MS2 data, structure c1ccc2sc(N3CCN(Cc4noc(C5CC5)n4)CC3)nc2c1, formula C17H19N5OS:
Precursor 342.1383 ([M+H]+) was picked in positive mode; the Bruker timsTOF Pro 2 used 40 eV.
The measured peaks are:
No.,m/e,I(rel)
1,177.049,100
2,151.033,29
3,203.064,27
4,82.066,21
5,232.091,13
6,80.050,10
7,189.049,10
8,150.038,6
9,163.033,6
10,175.034,6
11,136.022,4
12,201.048,3
13,191.054,3
14,216.061,3
15,109.011,2
